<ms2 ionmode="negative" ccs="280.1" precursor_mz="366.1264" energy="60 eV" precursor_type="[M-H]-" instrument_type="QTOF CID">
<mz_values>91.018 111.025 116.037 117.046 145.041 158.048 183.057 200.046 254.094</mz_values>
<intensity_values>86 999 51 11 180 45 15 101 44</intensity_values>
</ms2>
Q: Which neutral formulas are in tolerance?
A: C20H18FN3O3 (+1.2 ppm), C15H21N5O4S (+6.1 ppm), C16H24ClF2NO4 (-6.9 ppm), C16H22FN5S2 (+9.8 ppm); 93 CHNOPSFCl formulas within 10 ppm
Q: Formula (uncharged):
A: C20H18FN3O3
Q: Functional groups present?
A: amide; benzene ring; piperidine; aryl fluoride
Q: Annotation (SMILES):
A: O=C(c1n[nH]c2ccccc2c1=O)N1CCC(Oc2ccc(F)cc2)CC1
Q: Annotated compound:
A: 3-[4-(4-fluorophenoxy)piperidine-1-carbonyl]-1,4-dihydrocinnolin-4-one
